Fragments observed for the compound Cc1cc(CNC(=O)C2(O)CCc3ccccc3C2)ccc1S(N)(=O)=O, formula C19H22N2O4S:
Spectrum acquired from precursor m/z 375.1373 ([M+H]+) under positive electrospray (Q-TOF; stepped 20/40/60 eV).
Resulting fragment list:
(120.079 m/z, 100) | (109.075 m/z, 86) | (163.107 m/z, 12) | (203.038 m/z, 12) | (271.165 m/z, 11)
Ion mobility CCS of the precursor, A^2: 266.7
